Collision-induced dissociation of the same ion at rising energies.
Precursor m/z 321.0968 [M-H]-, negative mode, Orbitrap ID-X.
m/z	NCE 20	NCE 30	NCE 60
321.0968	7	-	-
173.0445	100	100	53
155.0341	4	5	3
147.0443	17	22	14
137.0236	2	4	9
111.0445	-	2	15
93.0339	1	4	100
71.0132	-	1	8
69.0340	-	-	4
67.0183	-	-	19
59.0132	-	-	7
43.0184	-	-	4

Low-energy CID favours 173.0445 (C7H9O5-), whereas high-energy CID favours 93.0339 (C6H5O-).
fragments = 173.0445 C7H9O5-, 147.0443 C9H7O2-, 111.0445 C6H7O2-, 93.0339 C6H5O-, 67.0183 C4H3O-
formula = C16H18O7
class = Organic oxygen compounds / Organooxygen compounds
np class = Shikimates and Phenylpropanoids / Phenylpropanoids (C6-C3)
smiles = C1C(O)C(OC(=O)C=Cc2ccccc2)C(O)CC1(O)C(=O)O
name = 4-O-Cinnamoylquinic acid
